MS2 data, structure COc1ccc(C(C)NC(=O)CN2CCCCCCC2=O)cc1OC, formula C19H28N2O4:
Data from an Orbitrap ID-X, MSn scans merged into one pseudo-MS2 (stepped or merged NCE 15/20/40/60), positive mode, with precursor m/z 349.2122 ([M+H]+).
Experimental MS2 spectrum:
- ABUNDANT, 30-100%: 140.107 165.091
- LESS ABUNDANT, 5-30%: 79.054 91.054 112.112 134.073 150.068 168.102
